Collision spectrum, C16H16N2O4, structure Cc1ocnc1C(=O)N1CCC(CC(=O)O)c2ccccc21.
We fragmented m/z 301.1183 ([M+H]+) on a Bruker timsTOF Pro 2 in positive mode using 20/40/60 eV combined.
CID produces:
Large: 110.0242 [C5H4NO2+]	241.0976 [C14H13N2O2+]
Medium: 68.0139 [C3H2NO+]	130.0656 [C9H8N+]	132.0814 [C9H10N+]	239.0819 [C14H11N2O2+]	283.1085 [C16H15N2O3+]	301.1190 [C16H17N2O4+]
Small: 117.0581 [C8H7N+]	174.0923 [C11H12NO+]	200.0712 [C12H10NO2+]
